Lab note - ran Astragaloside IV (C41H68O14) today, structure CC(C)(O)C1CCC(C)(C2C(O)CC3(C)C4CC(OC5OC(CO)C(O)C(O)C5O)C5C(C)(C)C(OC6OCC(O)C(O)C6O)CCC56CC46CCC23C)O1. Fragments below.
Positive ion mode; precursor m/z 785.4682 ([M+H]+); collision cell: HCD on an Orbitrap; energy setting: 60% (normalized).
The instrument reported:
mz = { 107.085, 71.049, 125.096, 85.064, 109.101, 143.107, 81.070, 105.070, 97.101, 123.117, 119.085, 95.085, 55.054, 147.117, 145.101, 185.133 };
intensity = { 100, 83, 73, 48, 38, 35, 33, 31, 30, 29, 28, 26, 25, 24, 24, 22 };
